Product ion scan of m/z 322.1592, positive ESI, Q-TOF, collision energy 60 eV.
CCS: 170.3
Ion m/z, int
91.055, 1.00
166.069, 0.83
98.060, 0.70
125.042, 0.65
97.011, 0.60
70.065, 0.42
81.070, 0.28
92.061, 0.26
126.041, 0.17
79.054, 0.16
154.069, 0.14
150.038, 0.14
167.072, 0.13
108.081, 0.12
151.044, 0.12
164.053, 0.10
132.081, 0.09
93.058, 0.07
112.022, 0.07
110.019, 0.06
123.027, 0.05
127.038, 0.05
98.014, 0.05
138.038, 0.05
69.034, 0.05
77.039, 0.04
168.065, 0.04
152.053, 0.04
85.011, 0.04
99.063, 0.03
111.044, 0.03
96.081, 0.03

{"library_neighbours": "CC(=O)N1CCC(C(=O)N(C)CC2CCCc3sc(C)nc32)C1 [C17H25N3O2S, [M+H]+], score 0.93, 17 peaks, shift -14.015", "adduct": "[M+H]+", "candidate_formulas": "C16H23N3O2S (+2.6 ppm), C17H24NO3P (+7.9 ppm), C11H21F2N7S (-8.7 ppm); 33 CHNOPSFCl formulas within 10 ppm", "formula": "C16H23N3O2S", "smiles": "C1CC(C(=O)NCC2CCCc3sc(C)nc32)CN1C(C)=O"}
